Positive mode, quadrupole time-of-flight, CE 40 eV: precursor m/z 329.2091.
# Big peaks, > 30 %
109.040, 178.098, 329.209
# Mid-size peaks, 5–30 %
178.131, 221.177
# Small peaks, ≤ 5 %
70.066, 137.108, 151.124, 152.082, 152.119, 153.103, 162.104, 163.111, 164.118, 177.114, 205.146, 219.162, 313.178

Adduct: [M+H]+
Formula: C17H24N6O
Name: 4-methyl-6-[4-(1-methyl-1H-pyrazole-4-carbonyl)piperazin-1-yl]-2-(propan-2-yl)pyrimidine
Smiles: C1CN(c2cc(C)nc(C(C)C)n2)CCN1C(=O)c1cnn(C)c1
